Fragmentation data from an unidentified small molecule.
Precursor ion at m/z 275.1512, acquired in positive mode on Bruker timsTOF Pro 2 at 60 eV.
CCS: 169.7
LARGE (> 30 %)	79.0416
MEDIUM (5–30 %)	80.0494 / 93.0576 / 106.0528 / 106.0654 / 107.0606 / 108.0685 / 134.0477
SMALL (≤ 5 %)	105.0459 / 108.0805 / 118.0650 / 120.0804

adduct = [M+H]+
formula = C14H18N4O2
rdbe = 8
groups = urea, pyridine
smiles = CCC(NC(=O)Nc1c(C)noc1C)c1ccncc1
name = 3-(3,5-dimethyl-1,2-oxazol-4-yl)-1-[1-(pyridin-4-yl)propyl]urea
